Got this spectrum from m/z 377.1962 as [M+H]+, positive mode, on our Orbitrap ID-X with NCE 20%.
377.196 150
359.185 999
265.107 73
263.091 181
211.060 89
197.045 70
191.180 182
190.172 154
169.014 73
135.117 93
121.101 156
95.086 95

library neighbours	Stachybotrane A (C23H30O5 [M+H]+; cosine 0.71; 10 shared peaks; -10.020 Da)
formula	C21H28O6
precursor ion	C21H29O6+
fragments	359.185 C21H27O5+, 263.091 C14H15O5+, 211.060 C10H11O5+, 191.180 C14H23+, 190.172 C14H22+, 135.117 C10H15+, 121.101 C9H13+, 95.086 C7H11+
groups	carboxylic acid, alcohol
smiles	CC12CCC3C(C)(C)C(O)CCC3(C)C1Cc1c(oc(C(=O)O)cc1=O)O2
